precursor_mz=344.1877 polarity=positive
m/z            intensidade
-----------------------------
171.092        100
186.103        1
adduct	[M+H]+
neutral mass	343.1797
formula	C21H21N5
fragments	171.092 C11H11N2+
smiles	Cn1cc(CNCc2cc(-c3ccccc3)[nH]n2)c(-c2ccccc2)n1
instrument	Bruker timsTOF Pro 2
collision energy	20 eV
ccs	191.3
